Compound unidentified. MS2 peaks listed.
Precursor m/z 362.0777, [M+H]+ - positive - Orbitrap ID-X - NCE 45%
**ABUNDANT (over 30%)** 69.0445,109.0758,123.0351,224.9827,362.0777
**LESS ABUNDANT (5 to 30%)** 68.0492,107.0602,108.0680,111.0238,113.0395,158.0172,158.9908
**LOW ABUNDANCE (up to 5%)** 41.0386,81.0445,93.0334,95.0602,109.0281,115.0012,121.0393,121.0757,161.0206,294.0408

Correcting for [M+H]+, the parent compound comes out at 362.0777 - 1.0073 = 361.0704 Da.
Elemental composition C14H14F3N3O3S (-1.0 ppm, RDBE 8), picked from 61 formulas within 5 ppm.
Reading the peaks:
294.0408 C11H11F3NO3S+, loss of C3H4N2
224.9827 C7H4F3O3S+, loss of C7H11N3
161.0206 C7H4F3O+, loss of C7H11N3O2S
109.0758 C6H9N2+, loss of C8H6F3NO3S
108.0680 C6H8N2+, loss of C8H7F3NO3S
107.0602 C6H7N2+, loss of C8H8F3NO3S
81.0445 C4H5N2+, loss of C10H10F3NO3S
69.0445 C3H5N2+, loss of C11H10F3NO3S
68.0492 C4H6N+, loss of C10H9F3N2O3S
Structural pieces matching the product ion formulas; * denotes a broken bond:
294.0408 *CC1CN(S(=O)(=O)c2ccccc2OC(F)(F)F)C1
224.9827 *S(=O)(=O)c1ccccc1OC(F)(F)F
161.0206 *c1ccccc1OC(F)(F)F
81.0445 *Cn1ccnc1
Everything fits S(=O)(=O)(c1ccccc1OC(F)(F)F)N1CC(Cn2ccnc2)C1, a C14H14F3N3O3S molecule.
